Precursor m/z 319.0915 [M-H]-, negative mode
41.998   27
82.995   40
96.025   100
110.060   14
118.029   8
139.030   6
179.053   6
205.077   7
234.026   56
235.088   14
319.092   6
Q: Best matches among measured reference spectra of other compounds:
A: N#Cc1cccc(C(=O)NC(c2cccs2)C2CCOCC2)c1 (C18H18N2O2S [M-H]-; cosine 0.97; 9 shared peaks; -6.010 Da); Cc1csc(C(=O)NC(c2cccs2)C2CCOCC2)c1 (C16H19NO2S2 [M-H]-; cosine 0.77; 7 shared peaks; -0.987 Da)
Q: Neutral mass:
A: 320.0995
Q: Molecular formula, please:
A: C16H17FN2O2S
Q: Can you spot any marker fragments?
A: 41.998 = cyanate
Q: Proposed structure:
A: O=C(NC(c1cccs1)C1CCOCC1)c1cncc(F)c1
Q: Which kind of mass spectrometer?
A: Orbitrap ID-X
Q: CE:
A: NCE 45
